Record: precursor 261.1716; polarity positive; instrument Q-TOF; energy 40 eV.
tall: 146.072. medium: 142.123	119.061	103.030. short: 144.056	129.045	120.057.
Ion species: [M+H]+. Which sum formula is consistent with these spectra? C14H20N4O. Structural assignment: N#Cc1ccc(NCCN2CCC(CO)CC2)nc1.
